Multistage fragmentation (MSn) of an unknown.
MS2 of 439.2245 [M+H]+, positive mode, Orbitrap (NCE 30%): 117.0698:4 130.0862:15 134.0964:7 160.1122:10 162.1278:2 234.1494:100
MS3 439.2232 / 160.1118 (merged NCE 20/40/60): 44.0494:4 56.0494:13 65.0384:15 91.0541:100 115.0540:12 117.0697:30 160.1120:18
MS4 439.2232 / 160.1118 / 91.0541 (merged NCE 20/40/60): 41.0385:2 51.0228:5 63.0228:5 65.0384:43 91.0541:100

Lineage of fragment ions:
C25H31N2O5+, minus C14H17NO5 gives C11H14N+, minus C4H7N gives C7H7+
1. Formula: C25H30N2O5
2. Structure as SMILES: CCOC(=O)C(CCc1ccccc1)NC(C)C(=O)N1Cc2ccccc2CC1C(=O)O
3. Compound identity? quinapril
